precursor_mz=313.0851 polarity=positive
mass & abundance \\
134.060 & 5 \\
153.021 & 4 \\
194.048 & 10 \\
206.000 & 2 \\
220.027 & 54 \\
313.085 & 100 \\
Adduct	[M+H]+
Formula	C16H13ClN4O
Fragments	220.027 C10H7ClN3O+; 194.048 C9H9ClN3+
Rdbe	12
Smiles	C(=O)(Nc1ccccc1)c1cnn(-c2cccnc2Cl)c1C
Instrument	Orbitrap ID-X
Collision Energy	20% (normalized)
